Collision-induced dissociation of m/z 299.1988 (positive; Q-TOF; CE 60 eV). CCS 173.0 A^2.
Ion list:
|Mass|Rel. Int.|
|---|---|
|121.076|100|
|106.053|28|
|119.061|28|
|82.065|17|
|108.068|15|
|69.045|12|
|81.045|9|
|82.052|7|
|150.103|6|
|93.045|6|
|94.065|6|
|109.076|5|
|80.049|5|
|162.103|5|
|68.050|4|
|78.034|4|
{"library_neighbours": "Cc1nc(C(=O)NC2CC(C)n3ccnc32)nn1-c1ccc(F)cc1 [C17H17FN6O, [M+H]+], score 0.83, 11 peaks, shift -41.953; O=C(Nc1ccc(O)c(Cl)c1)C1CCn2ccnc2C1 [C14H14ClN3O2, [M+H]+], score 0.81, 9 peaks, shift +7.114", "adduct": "[M+H]+", "candidate_formulas": "C13H23FN6O (-0.7 ppm), C15H26F4O (-1.5 ppm), C16H22N6 (+3.1 ppm), C13H28F2N2OS (+8.3 ppm), C17H27FO3 (-9.7 ppm); 16 CHNOPSFCl formulas within 10 ppm", "formula": "C16H22N6", "groups": "tertiary amine; pyrrolidine; imidazole", "smiles": "c1c[nH]c(C2CCCN2Cc2nnc(C3CC3)n2C2CC2)n1"}
